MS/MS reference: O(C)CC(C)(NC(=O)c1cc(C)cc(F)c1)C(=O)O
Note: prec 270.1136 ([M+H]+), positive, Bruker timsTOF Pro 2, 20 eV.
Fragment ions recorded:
137.0401/1.00
238.0876/0.32
224.1084/0.23
192.0822/0.18
88.0761/0.16
109.0453/0.05
